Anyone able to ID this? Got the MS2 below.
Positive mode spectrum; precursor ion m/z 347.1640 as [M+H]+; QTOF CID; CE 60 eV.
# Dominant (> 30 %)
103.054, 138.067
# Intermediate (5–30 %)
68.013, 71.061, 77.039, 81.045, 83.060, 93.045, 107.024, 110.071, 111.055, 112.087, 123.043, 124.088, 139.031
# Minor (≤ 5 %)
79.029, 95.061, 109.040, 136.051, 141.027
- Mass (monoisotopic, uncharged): 346.1560
- State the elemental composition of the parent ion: C18H24ClN4O+
- Label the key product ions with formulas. 139.031 C8H8Cl+, 138.067 C6H8N3O+, 103.054 C8H7+
- Write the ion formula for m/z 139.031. C8H8Cl+
- What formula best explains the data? C18H23ClN4O
- rdbe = 9
- Report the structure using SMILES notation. Cc1nn(C)c(N)c1C(=O)N(CCc1ccc(Cl)cc1)CC1CC1
